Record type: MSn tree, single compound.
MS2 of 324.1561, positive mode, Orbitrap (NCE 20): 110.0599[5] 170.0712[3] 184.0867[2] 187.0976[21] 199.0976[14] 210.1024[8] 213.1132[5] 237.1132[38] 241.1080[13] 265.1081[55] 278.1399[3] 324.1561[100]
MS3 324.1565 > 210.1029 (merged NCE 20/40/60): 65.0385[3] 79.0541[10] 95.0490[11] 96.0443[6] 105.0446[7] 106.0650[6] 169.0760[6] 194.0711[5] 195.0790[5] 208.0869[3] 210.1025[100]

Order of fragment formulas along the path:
C16H18N7O+ -(C3H6N4O)-> C13H12N3+
Which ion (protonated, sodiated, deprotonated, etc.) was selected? [M+H]+. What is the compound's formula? C16H17N7O. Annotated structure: Cc1cc(N2CC(O)(c3cnnn3C)C2)nc(-c2ccccn2)n1.
